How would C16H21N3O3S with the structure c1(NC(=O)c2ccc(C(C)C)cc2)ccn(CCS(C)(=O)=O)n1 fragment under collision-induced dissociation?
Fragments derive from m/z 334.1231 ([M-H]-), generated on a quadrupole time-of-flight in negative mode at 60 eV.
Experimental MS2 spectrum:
  Ion m/z        RA
 108.0211       100
 171.0543        12
 172.0633         2
 184.0740         3
 184.0767         4
 187.0952         3
 212.0826        18
